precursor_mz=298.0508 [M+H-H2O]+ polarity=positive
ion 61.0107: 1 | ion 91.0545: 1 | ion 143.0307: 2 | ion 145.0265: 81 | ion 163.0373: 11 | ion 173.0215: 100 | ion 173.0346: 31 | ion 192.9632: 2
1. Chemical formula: C14H12F3NO2S
2. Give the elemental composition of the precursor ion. C14H11F3NOS+
3. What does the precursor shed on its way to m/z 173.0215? C6H7NS
4. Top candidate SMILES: O=C(NCC(O)c1cccs1)c1cccc(C(F)(F)F)c1
5. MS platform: Orbitrap ID-X
6. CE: NCE 60
